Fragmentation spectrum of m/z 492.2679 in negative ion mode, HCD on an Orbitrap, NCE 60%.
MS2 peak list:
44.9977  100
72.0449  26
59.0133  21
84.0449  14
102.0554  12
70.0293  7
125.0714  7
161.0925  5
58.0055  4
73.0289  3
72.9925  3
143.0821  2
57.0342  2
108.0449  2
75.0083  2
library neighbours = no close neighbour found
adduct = [M+HCOO]-
candidate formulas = C19H37N5O7 (+0.9 ppm), C22H36F3N3O3 (-2.6 ppm), C15H36F3N9OS (-4.2 ppm); 33 CHNOPSFCl formulas within 5 ppm
formula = C19H37N5O7
fragments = 72.0449 C3H6NO-; 59.0133 C2H3O2-; 44.9977 CHO2-
smiles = CNC1C(O)C(OC2C(N)CC(N)C(OC3OC(CN)=CCC3N)C2O)OCC1(C)O
name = sisomicin
